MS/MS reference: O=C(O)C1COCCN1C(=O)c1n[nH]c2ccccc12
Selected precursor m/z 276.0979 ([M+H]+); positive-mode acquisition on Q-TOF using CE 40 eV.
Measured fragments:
M/Z	86.0598	90.0340	117.0455	145.0405
Int.	5	9	11	100
ann	C4H8NO+	-	C7H5N2+	C8H5N2O+
